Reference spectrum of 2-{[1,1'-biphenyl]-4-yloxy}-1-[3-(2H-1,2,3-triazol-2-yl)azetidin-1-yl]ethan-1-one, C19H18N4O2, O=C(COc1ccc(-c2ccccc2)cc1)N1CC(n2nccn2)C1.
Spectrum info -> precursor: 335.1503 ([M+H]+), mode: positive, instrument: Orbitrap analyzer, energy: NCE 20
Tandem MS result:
INTENSE (over 30%): 125.082 [C5H9N4+], 137.082 [C6H9N4+], 183.080 [C13H11O+], 335.150 [C19H19N4O2+]
MODERATE (5 to 30%): 56.049 [C3H6N+], 68.049 [C4H6N+], 166.085 [C7H10N4O+], 170.073 [C12H10O+]
